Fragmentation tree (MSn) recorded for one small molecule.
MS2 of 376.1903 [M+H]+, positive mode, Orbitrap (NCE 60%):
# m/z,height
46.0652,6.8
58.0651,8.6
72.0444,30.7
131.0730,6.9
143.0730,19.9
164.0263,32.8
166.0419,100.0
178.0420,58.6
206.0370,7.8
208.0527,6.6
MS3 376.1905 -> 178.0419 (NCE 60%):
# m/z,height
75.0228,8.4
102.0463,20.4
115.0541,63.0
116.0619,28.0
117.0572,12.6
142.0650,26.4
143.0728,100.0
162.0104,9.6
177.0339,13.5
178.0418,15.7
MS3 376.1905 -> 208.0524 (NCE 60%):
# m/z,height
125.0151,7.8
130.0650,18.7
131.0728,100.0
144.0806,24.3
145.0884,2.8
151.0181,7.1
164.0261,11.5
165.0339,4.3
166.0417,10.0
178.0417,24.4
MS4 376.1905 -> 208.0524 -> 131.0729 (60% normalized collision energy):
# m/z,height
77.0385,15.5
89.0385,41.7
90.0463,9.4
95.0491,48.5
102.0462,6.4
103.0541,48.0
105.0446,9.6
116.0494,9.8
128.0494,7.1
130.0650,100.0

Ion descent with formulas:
C19H27ClN5O+ -(C9H18N4O)-> C10H9ClN+
C19H27ClN5O+ -(C8H16N4)-> C11H11ClNO+ -(C2H2ClO)-> C9H9N+
Candidate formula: C19H26ClN5O
Proposed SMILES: CC(C)Cn1ncnc1CN1CC(CC(=O)N(C)C)c2cc(Cl)ccc21
